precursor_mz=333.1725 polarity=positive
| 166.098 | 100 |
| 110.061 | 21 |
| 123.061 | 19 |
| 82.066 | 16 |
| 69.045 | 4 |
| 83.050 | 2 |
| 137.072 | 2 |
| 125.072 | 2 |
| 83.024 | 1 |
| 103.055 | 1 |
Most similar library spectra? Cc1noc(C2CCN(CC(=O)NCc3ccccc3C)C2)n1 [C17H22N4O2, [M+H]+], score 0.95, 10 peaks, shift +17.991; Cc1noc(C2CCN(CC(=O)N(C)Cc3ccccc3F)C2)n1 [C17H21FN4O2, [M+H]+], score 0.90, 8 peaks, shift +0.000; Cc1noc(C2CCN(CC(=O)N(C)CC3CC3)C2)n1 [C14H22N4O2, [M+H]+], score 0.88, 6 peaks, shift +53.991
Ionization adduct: [M+H]+
So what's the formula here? C17H21FN4O2
Interpreted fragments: 123.061 C8H8F+; 82.066 C5H8N+; 69.045 C3H5N2+
Enter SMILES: Cc1noc(C2CCN(CC(=O)NCc3ccc(C)c(F)c3)C2)n1
MS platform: Bruker timsTOF Pro 2
CE: 40 eV
CCS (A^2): 186.5
